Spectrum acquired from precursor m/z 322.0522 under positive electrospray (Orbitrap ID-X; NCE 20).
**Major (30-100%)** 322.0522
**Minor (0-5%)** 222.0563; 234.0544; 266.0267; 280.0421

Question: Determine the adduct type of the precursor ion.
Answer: [M+H]+
Question: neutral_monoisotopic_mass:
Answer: 321.0451
Question: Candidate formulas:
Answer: C12H12N5O2PS (0.0 ppm), C13H12ClN5OS (-0.6 ppm), C10H15N3O5S2 (-1.2 ppm), C8H16ClNO10 (-4.2 ppm), C16H10F3NOS (+4.4 ppm); 41 CHNOPSFCl formulas within 5 ppm
Question: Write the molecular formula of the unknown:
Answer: C13H12ClN5OS
Question: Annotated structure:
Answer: C(Sc1nnc2n1N=CN(c1cccc(Cl)c1)C2)C(C)=O
